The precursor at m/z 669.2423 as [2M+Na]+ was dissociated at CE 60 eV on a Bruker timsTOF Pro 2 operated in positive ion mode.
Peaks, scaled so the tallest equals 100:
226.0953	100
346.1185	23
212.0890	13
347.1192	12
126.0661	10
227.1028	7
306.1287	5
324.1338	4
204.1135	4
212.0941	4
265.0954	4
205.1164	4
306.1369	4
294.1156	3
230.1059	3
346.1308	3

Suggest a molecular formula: C18H17N3O3
Compound: 2-hydroxy-N-{1-[(methylcarbamoyl)methyl]-1H-indol-6-yl}benzamide
Please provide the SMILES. CNC(=O)Cn1ccc2ccc(NC(=O)c3ccccc3O)cc21
